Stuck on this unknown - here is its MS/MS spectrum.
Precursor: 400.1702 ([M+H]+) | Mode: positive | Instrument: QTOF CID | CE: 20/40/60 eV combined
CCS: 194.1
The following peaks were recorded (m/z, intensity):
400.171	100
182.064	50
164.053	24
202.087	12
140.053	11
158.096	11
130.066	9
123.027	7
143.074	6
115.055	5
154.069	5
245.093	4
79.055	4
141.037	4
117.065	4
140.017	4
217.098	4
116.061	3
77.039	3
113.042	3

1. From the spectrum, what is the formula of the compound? C21H25N3O3S
2. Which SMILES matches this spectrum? C1CN(c2cccc3c2CCN(C(=O)c2sc(C)nc2CC(C)C)C3)C(=O)O1
